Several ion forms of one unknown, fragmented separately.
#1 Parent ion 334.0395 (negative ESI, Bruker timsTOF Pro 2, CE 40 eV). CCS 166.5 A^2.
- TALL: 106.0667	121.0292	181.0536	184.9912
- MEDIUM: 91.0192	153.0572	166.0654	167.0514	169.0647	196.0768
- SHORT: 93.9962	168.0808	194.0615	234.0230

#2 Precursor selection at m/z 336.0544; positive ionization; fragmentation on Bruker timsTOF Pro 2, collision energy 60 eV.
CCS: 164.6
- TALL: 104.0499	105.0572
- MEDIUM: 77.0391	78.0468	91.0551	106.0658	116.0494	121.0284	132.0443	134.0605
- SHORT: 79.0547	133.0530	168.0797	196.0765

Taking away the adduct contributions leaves 335.0468 from 334.0395 as [M-H]-; 335.0471 from 336.0544 as [M+H]+.
1. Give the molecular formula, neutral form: C15H13NO6S
2. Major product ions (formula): from the [M-H]- precursor, 184.9912 C7H5O4S-, 121.0292 C7H5O2-, 106.0667 C7H8N-, 93.9962 CH4NO2S-, 91.0192 C6H3O-
3. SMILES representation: O=C(O)c1ccccc1N(C)S(=O)(=O)c1ccc2c(c1)OCO2
